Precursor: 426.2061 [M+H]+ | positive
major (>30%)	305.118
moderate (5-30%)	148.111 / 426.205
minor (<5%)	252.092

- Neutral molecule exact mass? 425.1998
- Candidate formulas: C19H37FNO2PS2 (+0.2 ppm), C20H29ClFN5O2 (-1.3 ppm), C21H27N7OS (-2.2 ppm), C22H33Cl2N3O (-2.9 ppm), C22H32ClNO5 (+4.5 ppm); 52 CHNOPSFCl formulas within 5 ppm
- Which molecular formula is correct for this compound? C21H27N7OS
- Give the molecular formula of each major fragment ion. 305.118 C13H17N6OS+, 148.111 C10H14N+
- Rings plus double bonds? 12
- Canonical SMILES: CCN(CCNC(=O)c1nc(N2CCSCC2)c2cnn(C)c2n1)c1ccccc1
- Common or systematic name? N-{2-[ETHYL(PHENYL)AMINO]ETHYL}-1-METHYL-4-(THIOMORPHOLIN-4-YL)-1H-PYRAZOLO[3,4-D]PYRIMIDINE-6-CARBOXAMIDE
- Instrument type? Orbitrap ID-X
- Energy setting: NCE 30
